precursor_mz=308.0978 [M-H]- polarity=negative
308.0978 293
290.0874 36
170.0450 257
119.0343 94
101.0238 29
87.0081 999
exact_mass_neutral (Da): 309.1060
From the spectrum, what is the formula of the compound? C11H19NO9
Identify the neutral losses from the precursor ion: H2O (water) to 290.0874
Q: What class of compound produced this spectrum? Organooxygen compounds / Carbohydrates and carbohydrate conjugates
NP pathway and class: Carbohydrates; Aminosugars and aminoglycosides
Molecular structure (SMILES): CC(=O)NC1C(O)CC(O)(C(=O)O)OC1C(O)C(O)CO
Annotated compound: N-acetylneuraminic acid
Taxonomic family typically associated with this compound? Hominidae
MS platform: Orbitrap ID-X
CE: 15% (normalized)
